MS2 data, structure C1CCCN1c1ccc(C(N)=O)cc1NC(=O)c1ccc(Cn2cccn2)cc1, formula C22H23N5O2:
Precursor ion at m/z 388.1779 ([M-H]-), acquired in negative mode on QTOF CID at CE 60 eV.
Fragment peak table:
M/Z | RA [%]
:-: | :-:
67.0304 | 100
160.0512 | 80
316.1206 | 73
249.0916 | 62
176.0463 | 28
174.0680 | 21
117.0458 | 21
157.0761 | 21
